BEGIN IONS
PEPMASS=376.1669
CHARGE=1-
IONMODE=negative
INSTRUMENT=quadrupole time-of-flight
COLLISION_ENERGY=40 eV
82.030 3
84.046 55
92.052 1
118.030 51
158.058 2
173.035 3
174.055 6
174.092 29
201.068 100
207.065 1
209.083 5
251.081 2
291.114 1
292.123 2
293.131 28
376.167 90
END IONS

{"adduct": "[M-H]-", "neutral_mass": "377.1739", "precursor_ion": "C22H22N3O3-", "fragments": "201.068 C11H9N2O2-; 118.030 C7H4NO-; 84.046 C4H6NO-", "formula": "C22H23N3O3", "rdbe": "13", "groups": "amide; lactam; benzene ring", "smiles": "c1c(CN2CCCC2=O)cccc1C(=O)Nc1cccc(C(=O)NC2CC2)c1"}
